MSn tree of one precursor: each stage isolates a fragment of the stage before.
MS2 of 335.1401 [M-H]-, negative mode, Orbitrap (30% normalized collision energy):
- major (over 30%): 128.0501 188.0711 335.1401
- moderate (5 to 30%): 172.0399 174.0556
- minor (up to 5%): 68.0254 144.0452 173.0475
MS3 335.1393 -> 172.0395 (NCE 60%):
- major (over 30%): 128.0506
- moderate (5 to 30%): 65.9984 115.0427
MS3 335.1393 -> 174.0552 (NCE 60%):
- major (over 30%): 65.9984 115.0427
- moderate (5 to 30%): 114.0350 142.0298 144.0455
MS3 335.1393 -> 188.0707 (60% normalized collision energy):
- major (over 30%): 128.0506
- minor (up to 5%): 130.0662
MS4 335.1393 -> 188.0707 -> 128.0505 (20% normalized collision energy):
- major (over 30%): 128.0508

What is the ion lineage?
C20H19N2O3- -(C10H13NO)-> C10H6NO2-
C20H19N2O3- -(C10H11NO)-> C10H8NO2-
C20H19N2O3- -(C9H9NO)-> C11H10NO2- -(C2H4O2)-> C9H6N-
Q: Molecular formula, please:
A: C20H20N2O3
Q: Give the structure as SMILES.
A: c1(C(=O)OC)cn(CC(=O)Nc2cccc(C)c2C)c2ccccc12
